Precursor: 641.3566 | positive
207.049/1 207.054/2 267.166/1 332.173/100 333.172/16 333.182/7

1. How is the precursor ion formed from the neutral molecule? [2M+Na]+
2. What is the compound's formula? C19H23N3O
3. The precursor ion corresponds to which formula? C38H46N6NaO2+
4. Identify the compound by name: 3-(dicyclopropylmethyl)-3-methyl-1-[(quinolin-8-yl)methyl]urea
5. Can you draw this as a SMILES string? CN(C(=O)NCc1cccc2cccnc12)C(C1CC1)C1CC1
6. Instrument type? Bruker timsTOF Pro 2
7. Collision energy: stepped 20/40/60 eV
8. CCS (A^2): 250.2
